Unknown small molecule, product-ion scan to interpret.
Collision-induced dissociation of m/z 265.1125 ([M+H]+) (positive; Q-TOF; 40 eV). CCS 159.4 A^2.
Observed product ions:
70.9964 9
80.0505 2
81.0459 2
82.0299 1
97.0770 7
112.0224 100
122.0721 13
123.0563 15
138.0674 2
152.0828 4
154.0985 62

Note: [M+H]+ assumed; M = 265.1125 - 1.0073 = 264.1052 Da.
We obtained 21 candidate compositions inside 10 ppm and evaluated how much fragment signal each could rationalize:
C9H17FN4O2S -1.5 ppm, 100%
C6H15F3N4O4 +2.6 ppm, 97%
C12H16N4OS +2.8 ppm, 100%
C10H21N2O2PS -3.5 ppm, 100%
C9H14F2N4O3 +6.9 ppm, 96%
Tied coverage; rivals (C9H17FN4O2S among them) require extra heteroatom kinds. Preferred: C12H16N4OS, +2.8 ppm, RDBE 7.
Identify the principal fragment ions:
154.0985 C7H12N3O+, loss of C5H5NS
123.0563 C6H7N2O+, loss of C6H10N2S
122.0721 C6H8N3+, loss of C6H9NOS
112.0224 C5H6NS+, loss of C7H11N3O
97.0770 C5H9N2+, loss of C7H8N2OS
Candidate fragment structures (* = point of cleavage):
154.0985 *N(C)c1cc(C)nc(OC)n1
123.0563 *c1cc(C)nc(OC)n1
122.0721 *c1nc(C)cc(N(*)C)n1
112.0224 *Cc1cnc(C)s1
The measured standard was 2-methoxy-N,6-dimethyl-N-[(2-methyl-1,3-thiazol-5-yl)methyl]pyrimidin-4-amine (C12H16N4OS), SMILES c1nc(C)sc1CN(C)c1cc(C)nc(OC)n1.
